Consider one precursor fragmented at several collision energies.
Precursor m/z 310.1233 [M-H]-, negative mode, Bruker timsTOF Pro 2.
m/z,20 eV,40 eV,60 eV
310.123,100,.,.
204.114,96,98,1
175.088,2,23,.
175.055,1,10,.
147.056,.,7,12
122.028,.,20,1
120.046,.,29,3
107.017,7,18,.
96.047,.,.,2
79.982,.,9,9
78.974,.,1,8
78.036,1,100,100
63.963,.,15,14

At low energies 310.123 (C14H20N3O3S-) dominates the spectrum; 78.036 (C5H4N-) does so at high energies.
1. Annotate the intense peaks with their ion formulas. 204.114 C11H14N3O-; 175.088 C10H11N2O-; 175.055 C6H11N2O2S-; 147.056 C8H7N2O-; 122.028 C3H8NO2S-; 120.046 C7H6NO-; 107.017 C3H7O2S-; 78.036 C5H4N-
2. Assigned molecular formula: C14H21N3O3S
3. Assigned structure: CCCS(=O)(=O)N1CCC(NC(=O)c2ccncc2)CC1
